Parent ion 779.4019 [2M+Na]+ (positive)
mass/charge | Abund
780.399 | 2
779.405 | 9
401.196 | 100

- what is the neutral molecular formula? C22H26N4O2
- For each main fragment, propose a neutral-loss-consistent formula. 401.196 C22H26N4NaO2+
- Instrument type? Bruker timsTOF Pro 2
- Collision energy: 20 eV
- Collision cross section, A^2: 276.8
